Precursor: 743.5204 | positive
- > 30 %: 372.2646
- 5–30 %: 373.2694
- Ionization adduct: [2M+H]+
- Best-fit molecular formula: C22H33N3O2
- Instrument: Bruker timsTOF Pro 2
- CE: 20 eV
- Collision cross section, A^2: 289.0
